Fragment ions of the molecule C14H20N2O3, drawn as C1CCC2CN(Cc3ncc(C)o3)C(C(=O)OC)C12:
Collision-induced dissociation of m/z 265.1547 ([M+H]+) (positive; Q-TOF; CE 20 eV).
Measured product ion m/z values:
[
265.1548,"363"
205.1342,"813"
182.1183,"1000"
170.1184,"57"
154.1235,"140"
110.0972,"28"
96.0450,"47"
]
CCS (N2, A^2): 159.6
